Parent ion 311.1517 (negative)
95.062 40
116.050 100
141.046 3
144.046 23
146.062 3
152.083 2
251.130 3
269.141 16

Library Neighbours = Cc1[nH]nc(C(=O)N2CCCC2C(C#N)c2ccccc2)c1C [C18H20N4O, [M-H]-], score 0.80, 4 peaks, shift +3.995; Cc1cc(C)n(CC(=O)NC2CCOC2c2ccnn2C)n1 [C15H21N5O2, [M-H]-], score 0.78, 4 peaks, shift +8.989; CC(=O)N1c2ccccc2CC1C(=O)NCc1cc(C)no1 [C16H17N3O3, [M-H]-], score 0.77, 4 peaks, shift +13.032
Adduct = [M-H]-
Neutral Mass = 312.1586
Candidate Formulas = C17H20N4O2 (+1.1 ppm), C15H25N2O3P (-4.2 ppm), C13H28O6S (-5.4 ppm); 31 CHNOPSFCl formulas within 10 ppm
Formula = C17H20N4O2
Fragments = 269.141 C15H17N4O-; 146.062 C9H8NO-; 144.046 C9H6NO-; 116.050 C8H6N-; 95.062 C5H7N2-
Smiles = CC(=O)N1c2ccccc2CC1C(=O)NCc1cc(C)nn1C
Instrument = Bruker timsTOF Pro 2
Collision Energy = 40 eV
Ccs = 177.1
